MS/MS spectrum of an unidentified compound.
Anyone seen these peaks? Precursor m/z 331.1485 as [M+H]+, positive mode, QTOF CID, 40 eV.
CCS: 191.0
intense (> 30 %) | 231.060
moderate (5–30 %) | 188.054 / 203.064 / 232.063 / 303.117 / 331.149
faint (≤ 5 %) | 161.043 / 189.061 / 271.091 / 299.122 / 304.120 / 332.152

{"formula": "C18H22N2O2S", "groups": "amide, methoxy, benzene ring, thiazole", "smiles": "COC1(CC(=O)NCc2ccc(-c3scnc3C)cc2)CCC1"}
